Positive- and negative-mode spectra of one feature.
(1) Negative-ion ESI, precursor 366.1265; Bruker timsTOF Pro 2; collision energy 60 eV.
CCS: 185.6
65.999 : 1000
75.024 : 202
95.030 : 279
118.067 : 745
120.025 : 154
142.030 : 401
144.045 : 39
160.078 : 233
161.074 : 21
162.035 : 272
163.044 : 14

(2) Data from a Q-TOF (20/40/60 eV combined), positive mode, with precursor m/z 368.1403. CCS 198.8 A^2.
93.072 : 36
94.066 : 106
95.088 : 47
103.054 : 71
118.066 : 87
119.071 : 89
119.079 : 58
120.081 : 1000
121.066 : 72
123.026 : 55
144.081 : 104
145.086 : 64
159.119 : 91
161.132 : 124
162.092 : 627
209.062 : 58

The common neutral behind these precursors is 367.1338 from 366.1265 as [M-H]-; 367.1330 from 368.1403 as [M+H]+.
Question: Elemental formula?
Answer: C20H18FN3O3
Question: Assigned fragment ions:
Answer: from the [M+H]+ precursor, 120.081 C8H10N+; 118.066 C8H8N+; 103.054 C8H7+; 94.066 C6H8N+
Question: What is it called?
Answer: N-[1-(3-acetamidophenyl)ethyl]-5-(2-fluorophenyl)-1,2-oxazole-3-carboxamide
Question: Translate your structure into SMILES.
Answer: CC(=O)Nc1cccc(C(C)NC(=O)c2cc(-c3ccccc3F)on2)c1
